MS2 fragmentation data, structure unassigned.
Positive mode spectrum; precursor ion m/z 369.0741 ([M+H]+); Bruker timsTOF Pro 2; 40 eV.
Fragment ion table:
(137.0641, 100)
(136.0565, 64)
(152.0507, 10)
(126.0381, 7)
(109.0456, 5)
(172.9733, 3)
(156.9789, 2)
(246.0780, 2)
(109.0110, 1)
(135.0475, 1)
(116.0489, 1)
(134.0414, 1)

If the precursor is [M+H]+, then M = 369.0741 - 1.0073 = 368.0668 Da.
Taking C16H17FN2O3S2 from the 172 candidates at 10 ppm (+1.0 ppm error, RDBE 9).
Interpreting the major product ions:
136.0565 C8H7FN+, loss of C8H11NO3S2
109.0456 C7H6F+, loss of C9H12N2O3S2; fluorobenzyl
Fragments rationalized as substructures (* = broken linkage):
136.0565 *N1CCc2c(F)cccc21
109.0456 *Cc1c(*)cccc1F
Correct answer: CC(=O)NCCc1ccc(S(=O)(=O)N2CCc3c(F)cccc32)s1 with formula C16H17FN2O3S2
